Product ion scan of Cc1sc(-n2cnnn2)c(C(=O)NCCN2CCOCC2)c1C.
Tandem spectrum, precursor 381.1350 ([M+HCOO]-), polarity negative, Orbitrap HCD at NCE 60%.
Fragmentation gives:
| m/z | rel. int. |
|---|---|
| 41.0140 | 228 |
| 42.0092 | 92 |
| 44.9976 | 513 |
| 67.0295 | 133 |
| 151.0327 | 276 |
| 152.0167 | 576 |
| 154.0977 | 999 |
| 194.0384 | 966 |
